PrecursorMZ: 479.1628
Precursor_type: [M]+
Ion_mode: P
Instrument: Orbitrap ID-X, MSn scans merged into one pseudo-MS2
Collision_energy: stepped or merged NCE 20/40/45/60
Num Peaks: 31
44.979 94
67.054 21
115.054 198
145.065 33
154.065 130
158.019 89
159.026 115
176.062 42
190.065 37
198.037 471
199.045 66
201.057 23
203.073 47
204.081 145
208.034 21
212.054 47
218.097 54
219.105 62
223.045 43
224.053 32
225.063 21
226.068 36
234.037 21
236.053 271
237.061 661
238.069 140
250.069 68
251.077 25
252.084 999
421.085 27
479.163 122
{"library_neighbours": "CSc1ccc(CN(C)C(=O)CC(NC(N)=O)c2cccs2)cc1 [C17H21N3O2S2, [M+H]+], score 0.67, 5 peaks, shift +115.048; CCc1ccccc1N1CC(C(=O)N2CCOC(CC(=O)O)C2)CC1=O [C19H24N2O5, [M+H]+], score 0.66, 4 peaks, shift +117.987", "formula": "C30H27N2S2+", "precursor_ion": "C30H27N2S2+", "fragments": "252.084 C16H14NS+; 238.069 C15H12NS+; 237.061 C15H11NS+; 236.053 C15H10NS+; 198.037 C12H8NS+", "class": "Organoheterocyclic compounds > Naphthothiazoles", "smiles": "CCN1C(=CC(C)=Cc2sc3ccc4ccccc4c3[n+]2CC)Sc2ccc3ccccc3c21"}
